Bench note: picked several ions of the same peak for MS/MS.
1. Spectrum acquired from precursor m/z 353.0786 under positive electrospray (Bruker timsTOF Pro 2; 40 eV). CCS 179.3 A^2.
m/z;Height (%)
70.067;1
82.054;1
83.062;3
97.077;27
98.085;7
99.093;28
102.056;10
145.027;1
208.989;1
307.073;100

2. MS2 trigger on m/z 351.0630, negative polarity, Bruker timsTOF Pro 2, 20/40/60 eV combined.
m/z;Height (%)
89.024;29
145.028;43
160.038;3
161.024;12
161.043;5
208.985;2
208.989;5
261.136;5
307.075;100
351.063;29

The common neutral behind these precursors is 352.0713 from 353.0786 as [M+H]+; 352.0703 from 351.0630 as [M-H]-.
FORMULA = C13H15F3N2O4S
FRAGMENTS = from the [M-H]- precursor, 307.075 C12H14F3N2O2S-; 208.989 C7H4F3O2S-; 145.028 C7H4F3-
SMILES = O=C(O)CN1CCN(S(=O)(=O)c2ccc(C(F)(F)F)cc2)CC1
